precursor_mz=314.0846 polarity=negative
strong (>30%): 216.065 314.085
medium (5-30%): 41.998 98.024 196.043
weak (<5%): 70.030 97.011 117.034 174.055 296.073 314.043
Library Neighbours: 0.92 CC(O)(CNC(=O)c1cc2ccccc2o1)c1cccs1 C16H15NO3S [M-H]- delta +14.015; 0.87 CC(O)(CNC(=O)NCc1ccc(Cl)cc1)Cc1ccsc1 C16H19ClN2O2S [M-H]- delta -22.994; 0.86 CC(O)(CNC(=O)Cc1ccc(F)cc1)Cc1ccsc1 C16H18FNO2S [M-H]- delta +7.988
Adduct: [M-H]-
Candidate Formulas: C12H17F4NO2S (+0.8 ppm), C10H20ClFN3O3P (+1.2 ppm), C17H17NO3S (-3.3 ppm), C8H19FN5O3PS (-3.6 ppm), C9H15F6NO4 (+4.3 ppm); 26 CHNOPSFCl formulas within 5 ppm
Formula: C17H17NO3S
Fragments: 296.073 C17H14NO2S-, 216.065 C12H10NO3-, 196.043 C9H10NO2S-, 117.034 C8H5O-, 98.024 C4H4NO2-, 41.998 CNO-
Smiles: CC(O)(CNC(=O)c1cc2ccccc2o1)Cc1ccsc1
Instrument: Orbitrap ID-X
Collision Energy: 20% (normalized)
